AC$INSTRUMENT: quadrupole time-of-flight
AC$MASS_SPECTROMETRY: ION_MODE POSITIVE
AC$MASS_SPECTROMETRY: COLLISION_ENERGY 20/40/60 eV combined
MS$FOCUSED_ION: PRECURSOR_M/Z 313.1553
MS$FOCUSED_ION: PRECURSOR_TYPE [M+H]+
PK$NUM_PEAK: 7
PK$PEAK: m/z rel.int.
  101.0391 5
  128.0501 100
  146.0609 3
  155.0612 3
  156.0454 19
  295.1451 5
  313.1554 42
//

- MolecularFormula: C18H20N2O3
- Elucidated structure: O=C(O)CCC1CCCCN1C(=O)c1nccc2ccccc12
